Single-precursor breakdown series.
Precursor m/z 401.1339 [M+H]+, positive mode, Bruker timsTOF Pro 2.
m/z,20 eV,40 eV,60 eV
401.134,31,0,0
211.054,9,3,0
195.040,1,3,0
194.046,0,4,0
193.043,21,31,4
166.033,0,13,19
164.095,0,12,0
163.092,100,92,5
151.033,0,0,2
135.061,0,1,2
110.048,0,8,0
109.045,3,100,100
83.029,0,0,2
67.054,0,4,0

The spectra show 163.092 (C11H12F+) as the strongest signal at low energy, with 109.045 (C7H6F+) taking its place at high energy.
Question: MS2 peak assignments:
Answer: 193.043 C9H9N2OS+, 163.092 C11H12F+, 109.045 C7H6F+
Question: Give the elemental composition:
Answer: C21H21FN2O3S
Question: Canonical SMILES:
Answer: Cc1sc2nc(COC(=O)C3(c4ccccc4F)CCCC3)[nH]c(=O)c2c1C
